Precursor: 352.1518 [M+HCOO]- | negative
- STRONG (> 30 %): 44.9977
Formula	C15H21N3O4
Smiles	O(CC(N)=O)c1ccc(C(=O)N2CC(O)C(N(C)C)C2)cc1
Instrument	Orbitrap ID-X
Collision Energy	merged NCE 15/20/60
